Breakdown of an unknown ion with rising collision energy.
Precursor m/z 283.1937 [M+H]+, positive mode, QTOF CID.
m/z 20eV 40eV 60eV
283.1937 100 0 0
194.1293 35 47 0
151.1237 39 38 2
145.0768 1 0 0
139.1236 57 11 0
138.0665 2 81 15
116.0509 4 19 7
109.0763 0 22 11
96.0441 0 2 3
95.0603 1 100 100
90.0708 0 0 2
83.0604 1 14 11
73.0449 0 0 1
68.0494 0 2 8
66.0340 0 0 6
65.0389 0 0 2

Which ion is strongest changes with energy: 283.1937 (C14H24FN4O+) at the low end, 95.0603 (C5H7N2+) at the high end.
- Main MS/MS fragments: 194.1293 C10H16N3O+, 139.1236 C8H15N2+, 138.0665 C6H8N3O+, 116.0509 C5H7FNO+, 109.0763 C6H9N2+, 95.0603 C5H7N2+, 83.0604 C4H7N2+
- Which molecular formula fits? C14H23FN4O
- Give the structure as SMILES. CCCCn1cc(CNC(=O)N2CCC(F)C2)c(C)n1
